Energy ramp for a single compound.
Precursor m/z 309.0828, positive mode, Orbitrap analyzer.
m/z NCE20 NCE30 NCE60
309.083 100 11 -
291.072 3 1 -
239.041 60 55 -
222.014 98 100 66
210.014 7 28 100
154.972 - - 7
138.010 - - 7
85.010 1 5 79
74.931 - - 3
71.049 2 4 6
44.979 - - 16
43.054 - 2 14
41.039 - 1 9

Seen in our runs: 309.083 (C15H18ClN2OS+) tops the low-energy scan, 210.014 (C10H9ClNS+) tops the high-energy scan.
1. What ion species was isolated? [M+H]+
2. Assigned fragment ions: 239.041 C11H12ClN2S+; 222.014 C11H9ClNS+; 210.014 C10H9ClNS+; 43.054 C3H7+
3. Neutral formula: C15H17ClN2OS
4. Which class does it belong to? Azoles / Thiazoles
5. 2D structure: c1cc(-c2nc(CCNC(=O)CCC)cs2)ccc1Cl
6. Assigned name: Azoramide
